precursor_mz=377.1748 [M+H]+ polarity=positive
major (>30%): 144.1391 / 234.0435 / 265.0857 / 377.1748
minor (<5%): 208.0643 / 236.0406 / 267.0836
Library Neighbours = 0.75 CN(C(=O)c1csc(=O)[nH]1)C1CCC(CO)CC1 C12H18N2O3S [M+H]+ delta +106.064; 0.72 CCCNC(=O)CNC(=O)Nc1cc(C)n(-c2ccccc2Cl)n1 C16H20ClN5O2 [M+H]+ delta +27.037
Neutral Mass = 376.1666
Formula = C19H25ClN4O2
Fragments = 265.0857 C12H14ClN4O+, 234.0435 C11H9ClN3O+, 144.1391 C8H18NO+
Smiles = c1cccc(-n2cc(C)c(NC(=O)N(C)C3CCC(CO)CC3)n2)c1Cl
Name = 3-[1-(2-chlorophenyl)-4-methyl-1H-pyrazol-3-yl]-1-[4-(hydroxymethyl)cyclohexyl]-1-methylurea
Instrument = Bruker timsTOF Pro 2
Collision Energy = 20 eV
Ccs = 195.4
